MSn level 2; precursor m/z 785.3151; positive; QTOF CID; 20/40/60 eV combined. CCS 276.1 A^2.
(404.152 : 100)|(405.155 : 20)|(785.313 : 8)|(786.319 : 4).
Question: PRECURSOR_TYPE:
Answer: [2M+Na]+
Question: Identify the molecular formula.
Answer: C20H23N5OS
Question: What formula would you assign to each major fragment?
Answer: 404.152 C20H23N5NaOS+
Question: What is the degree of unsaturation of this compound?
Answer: 12
